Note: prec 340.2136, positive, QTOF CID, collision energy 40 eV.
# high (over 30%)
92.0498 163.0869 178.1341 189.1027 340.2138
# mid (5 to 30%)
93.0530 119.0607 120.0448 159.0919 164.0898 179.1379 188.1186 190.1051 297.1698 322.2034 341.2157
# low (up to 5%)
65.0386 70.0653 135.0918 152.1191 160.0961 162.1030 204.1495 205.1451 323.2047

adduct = [M+H]+
neutral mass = 339.2059
formula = C19H25N5O
fragments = 189.1027 C11H13N2O+, 178.1341 C10H16N3+, 163.0869 C9H11N2O+, 120.0448 C7H6NO+, 92.0498 C6H6N+
smiles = Cc1cccc(C(=O)N2CCN(c3cc(C)nc(C(C)C)n3)CC2)n1
